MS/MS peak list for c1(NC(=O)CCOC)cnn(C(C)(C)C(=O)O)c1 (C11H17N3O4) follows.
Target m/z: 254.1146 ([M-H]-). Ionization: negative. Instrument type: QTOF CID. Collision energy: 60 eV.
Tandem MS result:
strong (>30%): 81.0448 93.0465 [C5H5N2-] 106.0676 108.0210 [C4H2N3O-] 108.0565 [C5H6N3-] 122.0719 [C6H8N3-] 132.0574 [C7H6N3-]
medium (5-30%): 95.0615 [C5H7N2-]
CCS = 160.0
